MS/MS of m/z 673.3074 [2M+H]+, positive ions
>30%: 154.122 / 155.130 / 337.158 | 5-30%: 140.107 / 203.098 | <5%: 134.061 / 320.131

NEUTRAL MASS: 336.1508
FORMULA: C17H24N2O3S
FRAGMENTS: 337.158 C17H25N2O3S+, 154.122 C9H16NO+, 140.107 C8H14NO+
GROUPS: amide, benzene ring
SMILES: CC(C(=O)N1CCCCCC1)S(=O)Cc1cccc(C(N)=O)c1
INSTRUMENT: Bruker timsTOF Pro 2
COLLISION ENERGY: 40 eV
CCS: 252.5
